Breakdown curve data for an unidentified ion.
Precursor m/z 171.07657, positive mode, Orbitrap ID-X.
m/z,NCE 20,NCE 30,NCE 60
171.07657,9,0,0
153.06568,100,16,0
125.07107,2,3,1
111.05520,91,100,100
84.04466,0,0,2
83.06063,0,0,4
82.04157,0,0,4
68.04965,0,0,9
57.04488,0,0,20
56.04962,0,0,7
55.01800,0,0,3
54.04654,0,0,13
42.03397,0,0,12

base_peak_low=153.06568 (C7H9N2O2+); base_peak_high=111.05520 (C5H7N2O+)
Adduct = [M+H]+
Fragments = 153.06568 C7H9N2O2+, 111.05520 C5H7N2O+, 57.04488 C2H5N2+, 54.04654 C4H6+, 42.03397 C2H4N+
Formula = C7H10N2O3
Smiles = CC1=NNC(=O)C1CCC(=O)O
